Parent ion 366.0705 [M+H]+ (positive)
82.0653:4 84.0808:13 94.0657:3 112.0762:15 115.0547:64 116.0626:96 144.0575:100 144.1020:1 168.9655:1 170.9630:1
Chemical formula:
C17H20BrNO3
MS2 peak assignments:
144.0575 C10H8O+, 116.0626 C9H8+, 115.0547 C9H7+, 112.0762 C6H10NO+, 84.0808 C5H10N+
Indicative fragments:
84.0808 = tetrahydropyridinium (piperidine type)
Q: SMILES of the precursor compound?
COC(=O)C1CCN(C(=O)C2CC2c2cccc(Br)c2)CC1
Which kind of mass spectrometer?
Bruker timsTOF Pro 2
Energy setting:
60 eV
CCS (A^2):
180.2
